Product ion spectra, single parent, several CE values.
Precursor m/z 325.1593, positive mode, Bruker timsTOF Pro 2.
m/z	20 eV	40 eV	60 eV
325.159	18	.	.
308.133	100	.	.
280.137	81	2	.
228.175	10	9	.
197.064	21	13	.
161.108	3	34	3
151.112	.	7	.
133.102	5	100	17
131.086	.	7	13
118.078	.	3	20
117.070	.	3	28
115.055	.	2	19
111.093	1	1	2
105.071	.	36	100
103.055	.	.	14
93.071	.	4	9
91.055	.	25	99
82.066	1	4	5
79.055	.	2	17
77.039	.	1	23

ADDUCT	[M+H]+
FRAGMENTS	308.133 C16H22NO3S+, 280.137 C15H22NO2S+, 197.064 C10H13O2S+, 133.102 C10H13+, 131.086 C10H11+, 118.078 C9H10+, 117.070 C9H9+, 115.055 C9H7+
FORMULA	C16H24N2O3S
SMILES	CC1CN(S(=O)(=O)c2ccc(C(C)(C)C)cc2)CC1C(N)=O
